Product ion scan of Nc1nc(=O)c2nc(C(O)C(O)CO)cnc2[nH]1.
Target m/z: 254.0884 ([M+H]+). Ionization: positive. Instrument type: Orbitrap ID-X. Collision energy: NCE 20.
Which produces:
strong (>30%): 206.0675 [C8H8N5O2+] 236.0782 [C9H10N5O3+] 254.0886 [C9H12N5O4+]
medium (5-30%): 190.0725 [C8H8N5O+] 193.0597 194.0674 [C7H8N5O2+] 218.0676 [C9H8N5O2+]
weak (<5%): 192.0517 [C7H6N5O2+]
